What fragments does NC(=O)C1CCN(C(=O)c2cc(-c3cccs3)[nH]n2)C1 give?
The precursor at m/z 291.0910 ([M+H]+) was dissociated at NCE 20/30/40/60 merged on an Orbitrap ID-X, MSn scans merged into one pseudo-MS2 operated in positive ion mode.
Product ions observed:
strong (>30%): 291.0915 195.0223 177.0119 122.0058 121.0106
medium (5-30%): 115.0866 97.0106 95.0491
